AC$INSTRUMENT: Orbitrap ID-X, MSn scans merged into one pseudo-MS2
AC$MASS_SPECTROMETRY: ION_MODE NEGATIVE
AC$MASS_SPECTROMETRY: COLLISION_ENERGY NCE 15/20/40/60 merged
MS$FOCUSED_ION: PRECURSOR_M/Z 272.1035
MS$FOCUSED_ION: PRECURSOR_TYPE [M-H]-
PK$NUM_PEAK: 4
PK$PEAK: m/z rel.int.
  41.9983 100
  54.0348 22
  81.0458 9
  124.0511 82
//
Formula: C14H15N3O3
Fragments: 124.0511 C5H6N3O-, 81.0458 C4H5N2-, 41.9983 CNO-
Diagnostic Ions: 41.9983 = cyanate
Rdbe: 9
Groups: carboxylic acid; amide; benzene ring; pyrazole
Smiles: Cn1nccc1C(=O)NCC(C(=O)O)c1ccccc1
